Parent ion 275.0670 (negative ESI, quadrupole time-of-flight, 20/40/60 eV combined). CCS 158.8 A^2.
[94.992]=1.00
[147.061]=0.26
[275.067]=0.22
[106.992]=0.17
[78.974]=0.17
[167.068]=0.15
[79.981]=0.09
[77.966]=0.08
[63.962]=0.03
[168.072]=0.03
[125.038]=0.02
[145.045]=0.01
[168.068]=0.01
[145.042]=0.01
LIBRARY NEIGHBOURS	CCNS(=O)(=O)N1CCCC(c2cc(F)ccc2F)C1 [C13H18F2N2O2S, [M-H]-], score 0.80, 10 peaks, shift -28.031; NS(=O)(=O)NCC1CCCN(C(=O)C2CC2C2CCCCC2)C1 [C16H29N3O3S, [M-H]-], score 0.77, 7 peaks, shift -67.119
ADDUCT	[M-H]-
NEUTRAL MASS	276.0744
FORMULA	C11H14F2N2O2S
NAME	3-(2,5-difluorophenyl)piperidine-1-sulfonamide
SMILES	N1(S(N)(=O)=O)CCCC(c2cc(F)ccc2F)C1
